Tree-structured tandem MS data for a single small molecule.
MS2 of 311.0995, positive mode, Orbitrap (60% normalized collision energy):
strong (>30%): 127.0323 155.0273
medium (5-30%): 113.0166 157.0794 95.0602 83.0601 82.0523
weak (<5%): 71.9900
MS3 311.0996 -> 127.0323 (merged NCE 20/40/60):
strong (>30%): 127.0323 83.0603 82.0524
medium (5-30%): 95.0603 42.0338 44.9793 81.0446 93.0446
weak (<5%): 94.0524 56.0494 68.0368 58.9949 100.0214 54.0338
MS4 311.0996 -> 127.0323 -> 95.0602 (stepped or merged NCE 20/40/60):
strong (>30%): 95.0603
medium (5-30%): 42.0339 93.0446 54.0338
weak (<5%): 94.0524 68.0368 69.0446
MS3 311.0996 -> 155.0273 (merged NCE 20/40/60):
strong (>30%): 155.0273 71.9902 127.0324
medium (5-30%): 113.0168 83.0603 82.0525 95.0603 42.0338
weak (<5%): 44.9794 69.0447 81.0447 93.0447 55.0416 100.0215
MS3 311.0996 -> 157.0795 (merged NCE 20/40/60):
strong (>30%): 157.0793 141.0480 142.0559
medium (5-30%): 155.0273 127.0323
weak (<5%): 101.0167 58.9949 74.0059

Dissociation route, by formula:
C13H19N4OS2+ -(C8H12N2OS)-> C5H7N2S+ -(S)-> C5H7N2+
C13H19N4OS2+ -(C7H12N2S)-> C6H7N2OS+
C13H19N4OS2+ -(C6H6N2OS)-> C7H13N2S+
Q: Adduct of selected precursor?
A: [M+H]+
Q: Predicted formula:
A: C13H18N4OS2
Q: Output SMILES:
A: Cn1ccnc1SCC(=O)Nc1nc(C(C)(C)C)cs1
